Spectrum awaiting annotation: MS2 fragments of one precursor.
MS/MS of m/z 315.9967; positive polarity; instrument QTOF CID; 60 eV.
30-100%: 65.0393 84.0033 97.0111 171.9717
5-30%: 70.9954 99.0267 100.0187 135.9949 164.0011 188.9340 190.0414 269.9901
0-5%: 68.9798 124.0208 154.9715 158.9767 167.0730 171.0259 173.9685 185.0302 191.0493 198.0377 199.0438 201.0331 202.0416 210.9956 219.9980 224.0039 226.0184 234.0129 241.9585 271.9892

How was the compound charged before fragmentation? [M+H]+
Which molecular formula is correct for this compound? C13H11Cl2NO2S
Q: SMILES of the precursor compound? c1(-c2c(Cl)cccc2Cl)nc(C(C)(C)C(=O)O)cs1
